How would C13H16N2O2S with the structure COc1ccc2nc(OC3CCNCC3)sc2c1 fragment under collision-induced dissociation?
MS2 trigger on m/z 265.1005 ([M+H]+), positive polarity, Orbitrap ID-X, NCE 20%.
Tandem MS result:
> 30 %:
84.080
5–30 %:
55.054 56.049
